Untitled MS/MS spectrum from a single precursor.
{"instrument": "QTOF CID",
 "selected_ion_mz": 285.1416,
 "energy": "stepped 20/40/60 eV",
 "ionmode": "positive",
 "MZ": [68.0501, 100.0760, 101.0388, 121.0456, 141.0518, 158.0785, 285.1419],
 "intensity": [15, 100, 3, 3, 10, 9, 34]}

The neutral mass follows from [M+H]+ as 285.1416 - 1.0073 = 284.1343 Da.
22 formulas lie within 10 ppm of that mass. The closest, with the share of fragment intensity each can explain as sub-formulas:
C9H16N8O3 -0.7 ppm, 98%
C14H18F2N2O2 +2.4 ppm, 100%
C7H15F3N8O +7.9 ppm, 93%
No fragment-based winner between C14H18F2N2O2 and C9H16N8O3; C14H18F2N2O2 is assigned (+2.4 ppm, RDBE 6).
Peak-by-peak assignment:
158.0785 C8H10F2N+, loss of C6H9NO2
141.0518 C8H7F2+, loss of C6H12N2O2
101.0388 C8H5+, loss of C6H14F2N2O2
100.0760 C5H10NO+, loss of C9H9F2NO
68.0501 C4H6N+, loss of C10H13F2NO2
Proposed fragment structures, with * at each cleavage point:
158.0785 *NCCc1c(F)cccc1F
141.0518 *CCc1c(F)cccc1F
100.0760 *C1CC(OC)CN1
68.0501 *C1CNC(*)C1
Output: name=(2S,4S)-N-[2-(2,6-difluorophenyl)ethyl]-4-methoxypyrrolidine-2-carboxamide; formula=C14H18F2N2O2; smiles=COC1CNC(C(=O)NCCc2c(F)cccc2F)C1
